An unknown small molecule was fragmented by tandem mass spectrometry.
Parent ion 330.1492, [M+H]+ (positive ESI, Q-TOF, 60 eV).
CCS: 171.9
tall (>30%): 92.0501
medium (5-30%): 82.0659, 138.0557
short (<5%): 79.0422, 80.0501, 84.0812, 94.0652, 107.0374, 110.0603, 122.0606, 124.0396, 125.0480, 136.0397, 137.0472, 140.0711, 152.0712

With [M+H]+ as the ion type, we get M = 330.1492 - 1.0073 = 329.1419.
Mass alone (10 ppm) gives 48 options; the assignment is C14H23N3O4S, error +3.0 ppm, RDBE 5.
Annotated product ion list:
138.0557 C7H8NO2+, loss of C7H16N2O2S
137.0472 C7H7NO2+, loss of C7H17N2O2S
136.0397 C7H6NO2+, loss of C7H18N2O2S
122.0606 C7H8NO+, loss of C7H16N2O3S
107.0374 C6H5NO+, loss of C8H19N2O3S
92.0501 C6H6N+, loss of C8H18N2O4S
82.0659 C5H8N+, loss of C9H16N2O4S
The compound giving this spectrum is 1-[(3,4-dimethoxypyridin-2-yl)methyl]-N-ethylpyrrolidine-3-sulfonamide, C14H23N3O4S, SMILES CCNS(=O)(=O)C1CCN(Cc2nccc(OC)c2OC)C1.
